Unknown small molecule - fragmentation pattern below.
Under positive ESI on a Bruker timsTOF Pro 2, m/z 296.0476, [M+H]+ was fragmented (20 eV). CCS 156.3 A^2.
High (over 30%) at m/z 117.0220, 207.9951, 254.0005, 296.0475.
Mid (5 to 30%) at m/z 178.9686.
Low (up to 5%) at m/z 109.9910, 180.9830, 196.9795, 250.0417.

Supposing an [M+H]+ ion, M works out to 296.0476 - 1.0073 = 295.0403 Da.
Elemental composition C9H14ClN3O4S (+3.3 ppm, RDBE 4), picked from 60 formulas within 10 ppm.
The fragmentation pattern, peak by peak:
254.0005 C6H9ClN3O4S+, loss of propene (C3H6)
207.9951 C5H7ClN3O2S+, loss of C4H8O2
178.9686 C4H4ClN2O2S+, loss of C5H11NO2
117.0220 C4H6ClN2+, loss of C5H9NO4S
109.9910 CH4NO3S+, loss of C8H11ClN2O
Taken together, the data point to 2-[N-(propan-2-yl)-4-chloro-1-methyl-1H-pyrazole-5-sulfonamido]acetic acid (C9H14ClN3O4S; CC(C)N(CC(=O)O)S(=O)(=O)c1c(Cl)cnn1C).
